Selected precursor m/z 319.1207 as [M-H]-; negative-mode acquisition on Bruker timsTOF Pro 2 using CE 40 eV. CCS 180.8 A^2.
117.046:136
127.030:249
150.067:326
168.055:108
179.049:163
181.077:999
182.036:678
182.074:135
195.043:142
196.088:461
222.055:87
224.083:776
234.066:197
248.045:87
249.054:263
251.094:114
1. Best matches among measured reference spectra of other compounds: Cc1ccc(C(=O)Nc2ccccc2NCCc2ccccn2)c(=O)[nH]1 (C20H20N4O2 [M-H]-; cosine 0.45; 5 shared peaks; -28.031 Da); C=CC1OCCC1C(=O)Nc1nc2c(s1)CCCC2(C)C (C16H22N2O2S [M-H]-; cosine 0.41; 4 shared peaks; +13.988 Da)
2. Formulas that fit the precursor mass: C18H16N4O2 (+2.0 ppm), C18H24OS2 (+3.5 ppm), C15H20N4O2S (-8.5 ppm); 50 CHNOPSFCl formulas within 10 ppm
3. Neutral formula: C18H16N4O2
4. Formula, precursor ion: C18H15N4O2-
5. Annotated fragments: 224.083 C13H10N3O-, 182.036 C10H4N3O-, 181.077 C12H9N2-
6. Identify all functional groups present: amide; nitrile; benzene ring; furan; pyrazole
7. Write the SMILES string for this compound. CCCc1c(NC(=O)c2ccco2)cnn1-c1cccc(C#N)c1
8. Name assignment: N-[1-(3-cyanophenyl)-5-propyl-1H-pyrazol-4-yl]furan-2-carboxamide
